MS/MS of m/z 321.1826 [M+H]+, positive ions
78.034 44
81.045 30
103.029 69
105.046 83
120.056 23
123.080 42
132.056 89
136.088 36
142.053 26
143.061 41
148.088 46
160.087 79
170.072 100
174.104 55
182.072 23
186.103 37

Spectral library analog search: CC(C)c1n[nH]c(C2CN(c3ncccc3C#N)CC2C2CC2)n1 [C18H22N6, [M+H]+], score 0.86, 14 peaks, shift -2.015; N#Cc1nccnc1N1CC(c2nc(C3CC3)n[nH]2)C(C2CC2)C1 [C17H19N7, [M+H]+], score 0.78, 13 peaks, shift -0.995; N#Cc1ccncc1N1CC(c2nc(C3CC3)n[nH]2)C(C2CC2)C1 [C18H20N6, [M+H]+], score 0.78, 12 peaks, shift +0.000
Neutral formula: C18H20N6
Exercise: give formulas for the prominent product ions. 170.072 C10H8N3+, 160.087 C9H10N3+, 132.056 C7H6N3+, 105.046 C6H5N2+, 103.029 C6H3N2+
Best-matching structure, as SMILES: N#Cc1cccnc1N1CC(c2nc(C3CC3)n[nH]2)C(C2CC2)C1
Instrument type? Bruker timsTOF Pro 2
Which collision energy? 60 eV
Collision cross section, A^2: 176.7
